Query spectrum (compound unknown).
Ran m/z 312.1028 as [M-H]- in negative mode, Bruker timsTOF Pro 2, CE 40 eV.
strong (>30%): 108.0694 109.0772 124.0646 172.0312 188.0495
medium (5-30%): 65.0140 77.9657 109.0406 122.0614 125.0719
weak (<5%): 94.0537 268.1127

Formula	C13H19N3O4S
Smiles	CC(C)c1nc(S(=O)(=O)N2CC3(C)CC2(C(=O)O)C3)c[nH]1
